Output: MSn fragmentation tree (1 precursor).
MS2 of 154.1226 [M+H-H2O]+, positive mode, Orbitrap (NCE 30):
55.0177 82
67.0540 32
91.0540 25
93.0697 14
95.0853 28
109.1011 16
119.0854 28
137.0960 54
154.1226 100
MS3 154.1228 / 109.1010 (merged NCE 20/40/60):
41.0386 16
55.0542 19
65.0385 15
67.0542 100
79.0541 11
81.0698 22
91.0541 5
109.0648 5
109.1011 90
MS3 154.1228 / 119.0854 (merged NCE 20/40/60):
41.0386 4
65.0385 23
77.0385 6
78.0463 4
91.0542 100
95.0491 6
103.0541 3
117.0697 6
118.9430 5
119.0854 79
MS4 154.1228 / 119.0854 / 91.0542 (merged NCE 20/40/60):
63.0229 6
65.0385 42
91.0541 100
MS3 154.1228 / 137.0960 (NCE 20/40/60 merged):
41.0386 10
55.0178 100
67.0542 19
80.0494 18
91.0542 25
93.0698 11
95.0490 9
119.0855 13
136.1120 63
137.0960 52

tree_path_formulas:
C9H16NO+, minus CH3NO gives C8H13+
C9H16NO+, minus H5NO gives C9H11+, minus C2H4 gives C7H7+
C9H16NO+, minus H3N gives C9H13O+
formula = C9H17NO2
class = Organic acids and derivatives > Carboxylic acids and derivatives > Amino acids, peptides, and analogues
smiles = NCC1(CC(=O)O)CCCCC1
name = gabapentin
